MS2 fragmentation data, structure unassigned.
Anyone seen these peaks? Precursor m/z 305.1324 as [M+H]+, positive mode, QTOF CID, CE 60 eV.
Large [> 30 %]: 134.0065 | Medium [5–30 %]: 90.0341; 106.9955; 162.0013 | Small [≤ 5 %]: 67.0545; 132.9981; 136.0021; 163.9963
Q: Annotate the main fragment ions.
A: 162.0013 C8H4NOS+, 134.0065 C7H4NS+
Q: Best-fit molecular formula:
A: C16H20N2O2S
Q: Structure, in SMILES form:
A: C1CCN(C(=O)c2ccc3ncsc3c2)C1(CO)CCC
Q: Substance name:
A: [1-(1,3-benzothiazole-6-carbonyl)-2-propylpyrrolidin-2-yl]methanol
